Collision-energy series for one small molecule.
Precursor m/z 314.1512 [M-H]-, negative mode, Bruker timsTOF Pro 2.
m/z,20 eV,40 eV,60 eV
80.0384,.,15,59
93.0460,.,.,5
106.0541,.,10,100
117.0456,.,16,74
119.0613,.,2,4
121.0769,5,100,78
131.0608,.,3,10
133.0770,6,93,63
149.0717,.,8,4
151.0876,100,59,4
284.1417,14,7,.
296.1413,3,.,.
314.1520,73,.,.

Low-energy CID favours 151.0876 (C8H11N2O-), whereas high-energy CID favours 106.0541 (C6H6N2-).
- Empirical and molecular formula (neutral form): C17H21N3O3
- Propose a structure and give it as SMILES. O=C(NCc1cccc(CO)c1)C1CCCOC1c1ncc[nH]1
- What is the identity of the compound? (2R,3R)-N-{[3-(hydroxymethyl)phenyl]methyl}-2-(1H-imidazol-2-yl)oxane-3-carboxamide
